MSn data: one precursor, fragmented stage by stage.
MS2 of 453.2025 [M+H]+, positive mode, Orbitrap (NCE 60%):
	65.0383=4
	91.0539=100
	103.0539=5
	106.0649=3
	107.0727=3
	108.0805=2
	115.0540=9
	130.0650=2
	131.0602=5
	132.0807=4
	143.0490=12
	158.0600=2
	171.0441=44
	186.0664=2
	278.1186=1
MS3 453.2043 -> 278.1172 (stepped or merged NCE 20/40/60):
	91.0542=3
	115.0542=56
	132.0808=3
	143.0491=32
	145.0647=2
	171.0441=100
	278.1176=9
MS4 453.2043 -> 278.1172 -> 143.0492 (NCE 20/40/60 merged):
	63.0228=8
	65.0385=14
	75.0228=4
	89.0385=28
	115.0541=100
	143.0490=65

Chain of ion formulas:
C26H25N6O2+ -(C8H9N5)-> C18H16NO2+ -(C8H9NO)-> C10H7O+
Formula: C26H24N6O2
Smiles: CC1=C(C(=O)Nc2ccccc2C)C(c2ccccc2OCc2ccccc2)n2nnnc2N1
